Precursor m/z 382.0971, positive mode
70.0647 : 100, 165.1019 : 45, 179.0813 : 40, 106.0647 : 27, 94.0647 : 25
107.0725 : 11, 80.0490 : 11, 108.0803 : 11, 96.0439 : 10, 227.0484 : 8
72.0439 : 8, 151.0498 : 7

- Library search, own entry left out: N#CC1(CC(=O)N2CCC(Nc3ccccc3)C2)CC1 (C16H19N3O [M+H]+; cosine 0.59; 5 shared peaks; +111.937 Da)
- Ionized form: [M+H]+
- Monoisotopic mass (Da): 381.0914
- What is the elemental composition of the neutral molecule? C17H20ClN3O3S
- Structure, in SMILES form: CN1CCCn2cc(S(=O)(=O)NCCc3ccc(Cl)cc3)cc2C1=O
- Can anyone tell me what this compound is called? N-[2-(4-CHLOROPHENYL)ETHYL]-2-METHYL-1-OXO-1H,2H,3H,4H,5H-PYRROLO[1,2-A][1,4]DIAZEPINE-8-SULFONAMIDE
- MS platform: Orbitrap ID-X
- Energy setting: NCE 60%
